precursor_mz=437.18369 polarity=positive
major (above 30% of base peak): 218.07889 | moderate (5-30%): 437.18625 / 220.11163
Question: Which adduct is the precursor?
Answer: [M+Na]+
Question: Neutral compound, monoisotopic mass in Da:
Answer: 414.1943
Question: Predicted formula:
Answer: C26H26N2O3
Question: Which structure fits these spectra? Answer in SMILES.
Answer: COc1ccccc1OCC(=O)N(C)C(c1ccc(C)cc1)c1c[nH]c2ccccc12
Question: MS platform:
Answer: Orbitrap ID-X
Question: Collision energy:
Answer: merged NCE 20/30/60
